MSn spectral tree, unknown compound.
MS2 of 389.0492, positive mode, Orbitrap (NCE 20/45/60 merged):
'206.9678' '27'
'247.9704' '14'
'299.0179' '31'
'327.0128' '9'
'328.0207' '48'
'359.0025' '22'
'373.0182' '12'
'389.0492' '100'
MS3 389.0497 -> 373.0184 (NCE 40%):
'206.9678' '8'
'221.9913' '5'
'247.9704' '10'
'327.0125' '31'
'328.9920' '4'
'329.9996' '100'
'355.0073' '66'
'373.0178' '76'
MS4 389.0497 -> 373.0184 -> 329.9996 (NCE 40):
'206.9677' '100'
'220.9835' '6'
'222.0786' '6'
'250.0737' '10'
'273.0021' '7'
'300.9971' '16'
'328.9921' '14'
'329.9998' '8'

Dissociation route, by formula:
C18H18BrN2O3+ -(CH4)-> C17H14BrN2O3+ -(C2H3O)-> C15H11BrN2O2+
{"adduct": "[M+H]+", "formula": "C18H17BrN2O3", "name": "SGC-GAK-1", "smiles": "COc1cc(Nc2ccnc3ccc(Br)cc23)cc(OC)c1OC"}
